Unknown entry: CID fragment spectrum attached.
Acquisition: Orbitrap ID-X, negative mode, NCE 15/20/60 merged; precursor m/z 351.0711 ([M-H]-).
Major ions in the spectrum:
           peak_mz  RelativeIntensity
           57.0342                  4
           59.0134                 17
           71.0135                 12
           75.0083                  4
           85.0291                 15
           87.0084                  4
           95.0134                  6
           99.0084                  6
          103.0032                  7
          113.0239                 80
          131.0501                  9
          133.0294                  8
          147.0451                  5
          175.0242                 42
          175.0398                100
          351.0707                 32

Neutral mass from [M-H]-: 351.0711 + 1.0073 = 352.0784 Da.
Only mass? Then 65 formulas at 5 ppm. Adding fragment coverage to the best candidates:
C10H17N4O8P -0.1 ppm, 100%
C11H17ClN4O7 -0.6 ppm, 100%
C16H16O9 -3.0 ppm, 98%
Tie-break: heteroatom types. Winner C16H16O9 (-3.0 ppm, RDBE 9); runner-up C10H17N4O8P needs more element kinds.
What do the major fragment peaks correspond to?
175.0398 C10H7O3-, loss of an anhydro-hexuronic acid (C6H8O6)
175.0242 C6H7O6-, loss of C10H8O3; glucuronate minus water
113.0239 C5H5O3-, loss of C11H10O6; hexuronic-acid or hexose ring fragment
85.0291 C4H5O2-, loss of C12H10O7
59.0134 C2H3O2-, loss of C14H12O7; acetate or sugar cross-ring ion
All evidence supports C16H16O9 with the connectivity Cc1cc(=O)oc2cc(OC3OC(C(=O)O)C(O)C(O)C3O)ccc12.
